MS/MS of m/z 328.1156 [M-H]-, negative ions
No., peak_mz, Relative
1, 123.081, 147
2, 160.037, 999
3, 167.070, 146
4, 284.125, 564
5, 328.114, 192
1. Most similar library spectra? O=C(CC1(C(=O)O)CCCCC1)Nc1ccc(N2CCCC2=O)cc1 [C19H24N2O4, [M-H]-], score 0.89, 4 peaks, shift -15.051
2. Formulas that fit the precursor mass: C14H23N3O2S2 (-0.9 ppm), C10H20FN3O8 (-1.7 ppm), C16H18F3NO3 (-3.0 ppm), C14H17F6NO (+4.4 ppm); 25 CHNOPSFCl formulas within 5 ppm
3. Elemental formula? C16H18F3NO3
4. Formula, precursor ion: C16H17F3NO3-
5. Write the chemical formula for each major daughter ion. 284.125 C15H17F3NO-, 160.037 C7H5F3N-, 123.081 C8H11O-
6. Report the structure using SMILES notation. C(F)(F)(F)c1ccc(NC(=O)CC2(CC(=O)O)CCCC2)cc1
7. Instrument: Orbitrap ID-X
8. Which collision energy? NCE 30
